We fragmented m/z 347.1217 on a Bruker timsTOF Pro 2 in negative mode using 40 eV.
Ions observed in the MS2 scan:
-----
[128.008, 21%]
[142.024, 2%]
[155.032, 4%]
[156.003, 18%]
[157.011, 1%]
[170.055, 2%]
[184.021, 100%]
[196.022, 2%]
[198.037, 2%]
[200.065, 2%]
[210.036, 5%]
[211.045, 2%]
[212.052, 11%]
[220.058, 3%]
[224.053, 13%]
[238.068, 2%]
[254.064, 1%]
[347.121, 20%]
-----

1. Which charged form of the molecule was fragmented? [M-H]-
2. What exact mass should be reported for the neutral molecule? 348.1285
3. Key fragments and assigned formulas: 184.021 C8H4F2NO2-; 156.003 C7H2F2O2-; 128.008 C6H2F2O-
4. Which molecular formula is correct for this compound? C18H18F2N2O3
5. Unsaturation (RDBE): 10
6. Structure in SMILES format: O=C(c1cc(F)c(O)c(F)c1)N(Cc1ccncc1)CC1CCCO1
